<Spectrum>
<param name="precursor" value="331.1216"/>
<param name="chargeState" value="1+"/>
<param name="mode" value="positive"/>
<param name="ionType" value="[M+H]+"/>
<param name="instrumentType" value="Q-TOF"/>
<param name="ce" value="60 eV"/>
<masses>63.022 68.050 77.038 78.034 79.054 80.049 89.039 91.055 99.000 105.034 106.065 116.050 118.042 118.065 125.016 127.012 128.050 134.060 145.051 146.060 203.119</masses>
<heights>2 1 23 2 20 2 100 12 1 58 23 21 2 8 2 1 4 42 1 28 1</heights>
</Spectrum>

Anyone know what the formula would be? C18H19ClN2O2. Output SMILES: C1C(Oc2ccccc2Cl)CCN1C(=O)c1ccc(CN)cc1.
